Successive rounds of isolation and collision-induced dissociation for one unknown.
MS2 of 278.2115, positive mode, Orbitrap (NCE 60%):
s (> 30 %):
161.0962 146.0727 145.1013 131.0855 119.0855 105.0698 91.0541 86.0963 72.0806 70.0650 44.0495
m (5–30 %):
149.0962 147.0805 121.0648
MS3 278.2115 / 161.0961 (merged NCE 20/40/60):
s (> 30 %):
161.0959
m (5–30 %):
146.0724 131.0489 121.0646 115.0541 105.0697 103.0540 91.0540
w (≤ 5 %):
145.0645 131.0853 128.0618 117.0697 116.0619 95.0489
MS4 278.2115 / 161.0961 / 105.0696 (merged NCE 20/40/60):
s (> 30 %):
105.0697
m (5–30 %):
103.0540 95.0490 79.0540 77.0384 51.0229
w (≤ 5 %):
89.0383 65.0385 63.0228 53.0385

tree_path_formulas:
C17H28NO2+, minus C6H15NO gives C11H13O+, minus C3H4O gives C8H9+
Q: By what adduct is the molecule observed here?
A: [M+H]+
Q: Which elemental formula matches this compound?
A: C17H27NO2
Q: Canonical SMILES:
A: Cc1ccc(OCC(O)C(C)NC(C)C)c2c1CCC2
Q: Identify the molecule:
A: Zenidolol
